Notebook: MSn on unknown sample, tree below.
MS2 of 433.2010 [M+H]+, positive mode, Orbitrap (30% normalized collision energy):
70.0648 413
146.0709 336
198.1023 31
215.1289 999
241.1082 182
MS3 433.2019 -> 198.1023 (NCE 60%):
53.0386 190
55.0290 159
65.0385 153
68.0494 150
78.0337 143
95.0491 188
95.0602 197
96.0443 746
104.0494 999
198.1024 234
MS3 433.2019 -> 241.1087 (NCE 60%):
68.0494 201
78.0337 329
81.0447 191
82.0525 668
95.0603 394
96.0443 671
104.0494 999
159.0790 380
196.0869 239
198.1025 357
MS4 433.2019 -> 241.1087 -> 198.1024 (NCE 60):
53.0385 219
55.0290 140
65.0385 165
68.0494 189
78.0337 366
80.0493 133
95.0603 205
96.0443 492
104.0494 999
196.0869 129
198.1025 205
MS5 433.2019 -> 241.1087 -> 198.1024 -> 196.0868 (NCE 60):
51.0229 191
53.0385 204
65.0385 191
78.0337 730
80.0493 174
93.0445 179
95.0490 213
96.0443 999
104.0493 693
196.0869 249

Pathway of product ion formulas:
C20H29N6O3S+ -(C8H17N3O3S)-> C12H12N3+
C20H29N6O3S+ -(C7H16N2O2S)-> C13H13N4O+ -(CHNO)-> C12H12N3+ -(H2)-> C12H10N3+
What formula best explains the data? C20H28N6O3S
Putative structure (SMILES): C1(c2nc(-c3ccccc3)n[nH]2)CCCN1C(=O)NC1CCN(S(=O)(=O)CC)CC1
